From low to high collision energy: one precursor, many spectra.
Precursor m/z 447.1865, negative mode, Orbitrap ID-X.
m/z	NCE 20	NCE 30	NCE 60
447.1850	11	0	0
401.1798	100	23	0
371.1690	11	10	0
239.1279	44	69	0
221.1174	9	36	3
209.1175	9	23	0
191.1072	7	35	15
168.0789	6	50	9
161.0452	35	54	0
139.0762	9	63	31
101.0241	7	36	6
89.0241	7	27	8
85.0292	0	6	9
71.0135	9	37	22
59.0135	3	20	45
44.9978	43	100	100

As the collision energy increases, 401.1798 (C19H29O9-) gives way to 44.9978 (CHO2-) as the dominant ion.
1. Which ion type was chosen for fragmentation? [M+HCOO]-
2. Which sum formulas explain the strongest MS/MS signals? 401.1798 C19H29O9-; 371.1690 C18H27O8-; 239.1279 C13H19O4-; 221.1174 C13H17O3-; 209.1175 C12H17O3-; 191.1072 C12H15O2-; 168.0789 C9H12O3-; 161.0452 C6H9O5-
3. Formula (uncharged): C19H30O9
4. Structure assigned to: Spionoside B
5. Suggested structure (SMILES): CC(C=CC1(O)C2(C)COC1(C)CC(=O)C2)OC1OC(CO)C(O)C(O)C1O
